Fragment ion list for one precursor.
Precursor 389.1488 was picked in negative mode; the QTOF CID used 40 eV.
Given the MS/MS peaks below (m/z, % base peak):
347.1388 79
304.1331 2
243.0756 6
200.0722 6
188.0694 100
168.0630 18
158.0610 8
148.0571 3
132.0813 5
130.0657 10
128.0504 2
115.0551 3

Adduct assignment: [M-H]-
Elemental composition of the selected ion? C21H20F3N2O2-
Suggest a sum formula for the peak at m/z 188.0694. C9H9F3N-
Characteristic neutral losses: C2H2O (ketene) to 347.1388
What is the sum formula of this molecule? C21H21F3N2O2
Substructures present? amide; benzene ring; trifluoromethyl
Which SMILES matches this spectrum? CC(=O)N1Cc2ccccc2CC1C(=O)Nc1cccc(CCC(F)(F)F)c1
